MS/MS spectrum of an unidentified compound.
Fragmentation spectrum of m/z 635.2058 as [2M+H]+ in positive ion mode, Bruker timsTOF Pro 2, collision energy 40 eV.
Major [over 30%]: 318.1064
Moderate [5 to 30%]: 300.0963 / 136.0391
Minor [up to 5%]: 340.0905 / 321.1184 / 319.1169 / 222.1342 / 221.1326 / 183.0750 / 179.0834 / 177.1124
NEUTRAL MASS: 317.0987
PRECURSOR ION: C26H29F6N6O6+
FRAGMENTS: 318.1064 C13H15F3N3O3+, 136.0391 C7H6NO2+
FORMULA: C13H14F3N3O3
RDBE: 7
GROUPS: amide, lactam, pyridine, trifluoromethyl
SMILES: Cc1cncc(C(=O)NC2CCN(CC(F)(F)F)C2=O)c1O
